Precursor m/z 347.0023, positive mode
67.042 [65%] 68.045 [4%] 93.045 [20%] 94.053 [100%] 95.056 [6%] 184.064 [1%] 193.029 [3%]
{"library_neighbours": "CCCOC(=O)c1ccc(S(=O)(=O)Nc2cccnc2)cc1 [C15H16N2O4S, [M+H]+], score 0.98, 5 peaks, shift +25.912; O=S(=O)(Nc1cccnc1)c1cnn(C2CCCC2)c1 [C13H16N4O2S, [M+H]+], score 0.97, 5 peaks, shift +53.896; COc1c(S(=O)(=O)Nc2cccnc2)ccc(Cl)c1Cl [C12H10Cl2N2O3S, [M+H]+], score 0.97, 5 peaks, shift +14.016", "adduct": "[M+H]+", "formula": "C13H12Cl2N2O3S", "precursor_ion": "C13H13Cl2N2O3S+", "fragments": "94.053 C5H6N2+, 93.045 C5H5N2+", "rdbe": "8", "smiles": "O(CC)c1cc(Cl)c(S(=O)(=O)Nc2cccnc2)cc1Cl", "instrument": "Bruker timsTOF Pro 2", "collision_energy": "60 eV", "ccs": "179.4"}
